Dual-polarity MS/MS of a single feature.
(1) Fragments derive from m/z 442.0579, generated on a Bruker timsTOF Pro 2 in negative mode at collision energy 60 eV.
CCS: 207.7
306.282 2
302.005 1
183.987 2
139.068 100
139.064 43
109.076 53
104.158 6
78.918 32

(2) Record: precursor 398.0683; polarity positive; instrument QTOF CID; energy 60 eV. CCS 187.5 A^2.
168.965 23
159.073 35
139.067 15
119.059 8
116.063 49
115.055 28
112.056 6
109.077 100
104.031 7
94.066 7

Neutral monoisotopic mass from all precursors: 397.0597 from 442.0579 as [M+HCOO]-, 397.0610 from 398.0683 as [M+H]+.
FORMULA: C17H18BrF2N3O
FRAGMENTS: from the [M+H]+ precursor, 159.073 C7H9F2N2+; 115.055 C9H7+; 112.056 C6H7FN+; 109.077 C6H9N2+; 94.066 C6H8N+
SMILES: Cc1nn(C(F)F)c(C)c1CC(=O)NC1CC1c1ccccc1Br
NAME: N-[(1R,2S)-2-(2-bromophenyl)cyclopropyl]-2-[1-(difluoromethyl)-3,5-dimethyl-1H-pyrazol-4-yl]acetamide
